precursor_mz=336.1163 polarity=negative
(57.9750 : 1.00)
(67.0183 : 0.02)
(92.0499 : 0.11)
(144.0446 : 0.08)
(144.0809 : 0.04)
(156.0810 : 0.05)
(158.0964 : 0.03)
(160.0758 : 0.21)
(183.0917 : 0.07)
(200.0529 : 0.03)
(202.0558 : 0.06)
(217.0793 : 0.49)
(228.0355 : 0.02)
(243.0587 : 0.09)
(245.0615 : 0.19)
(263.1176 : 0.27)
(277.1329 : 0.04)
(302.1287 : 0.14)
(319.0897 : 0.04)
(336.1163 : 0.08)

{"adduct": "[M-H]-", "neutral_mass": "337.1249", "formula": "C19H19N3OS", "fragments": "263.1176 C17H15N2O-, 217.0793 C12H13N2S-, 57.9750 CNS-", "smiles": "CC1=C(C(=O)Nc2ccccc2)C(c2ccccc2)NC(=S)N1C", "instrument": "Orbitrap ID-X", "collision_energy": "30% (normalized)"}
